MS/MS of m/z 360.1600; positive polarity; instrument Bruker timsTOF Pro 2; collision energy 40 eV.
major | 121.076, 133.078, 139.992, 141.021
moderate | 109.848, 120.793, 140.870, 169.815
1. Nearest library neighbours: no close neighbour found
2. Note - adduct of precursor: [M+H]+
3. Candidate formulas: C14H31FNO2PS2 (+2.6 ppm), C18H22ClN5O (+4.0 ppm), C12H23F2N3O7 (+6.5 ppm); 65 CHNOPSFCl formulas within 10 ppm
4. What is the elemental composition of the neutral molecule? C18H22ClN5O
5. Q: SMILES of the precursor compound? c1(Cl)cccnc1NCC1CCC(=O)N(C2CC2)C1c1cnn(C)c1
